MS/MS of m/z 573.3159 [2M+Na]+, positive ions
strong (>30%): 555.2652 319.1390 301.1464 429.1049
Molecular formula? C15H21N3O2. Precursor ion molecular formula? C30H42N6NaO4+. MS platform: Bruker timsTOF Pro 2. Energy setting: 20/40 eV combined. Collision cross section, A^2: 230.1.
